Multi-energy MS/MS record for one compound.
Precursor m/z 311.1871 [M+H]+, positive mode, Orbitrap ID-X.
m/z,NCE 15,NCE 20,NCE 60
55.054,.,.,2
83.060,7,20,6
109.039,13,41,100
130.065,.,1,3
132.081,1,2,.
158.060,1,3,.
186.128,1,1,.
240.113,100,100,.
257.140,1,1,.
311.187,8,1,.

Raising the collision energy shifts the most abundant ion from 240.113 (C14H14N3O+) to 109.039 (C5H5N2O+).
{"fragments": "240.113 C14H14N3O+, 109.039 C5H5N2O+, 83.060 C4H7N2+", "formula": "C18H22N4O", "smiles": "Cn1cc(C(=O)Nc2ccc(C3CC3NCC3CC3)cc2)cn1"}
